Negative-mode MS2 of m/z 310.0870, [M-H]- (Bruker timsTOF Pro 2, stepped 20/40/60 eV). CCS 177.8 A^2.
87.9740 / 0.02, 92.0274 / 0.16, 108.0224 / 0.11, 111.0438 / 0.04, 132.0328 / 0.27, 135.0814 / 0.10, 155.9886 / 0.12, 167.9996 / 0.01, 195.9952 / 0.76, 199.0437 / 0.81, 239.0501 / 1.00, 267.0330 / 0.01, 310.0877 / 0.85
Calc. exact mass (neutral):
311.0940
Which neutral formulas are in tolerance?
C13H17N3O4S (+1.0 ppm), C12H20F2NO2PS (+7.2 ppm), C11H20ClFN3O2P (-7.4 ppm); 50 CHNOPSFCl formulas within 10 ppm
Assigned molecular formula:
C13H17N3O4S
Label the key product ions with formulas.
199.0437 C9H11O3S-, 155.9886 C4H2N3O2S-, 135.0814 C9H11O-
Which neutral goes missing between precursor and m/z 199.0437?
C4H5N3O
Predicted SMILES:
CCc1nnc(NS(=O)(=O)c2ccc(OC(C)C)cc2)o1
